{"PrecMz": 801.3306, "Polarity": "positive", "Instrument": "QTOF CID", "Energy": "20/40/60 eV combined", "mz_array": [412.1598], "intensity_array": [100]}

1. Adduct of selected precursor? [2M+Na]+
2. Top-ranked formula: C21H22F3N3O
3. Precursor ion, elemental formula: C42H44F6N6NaO2+
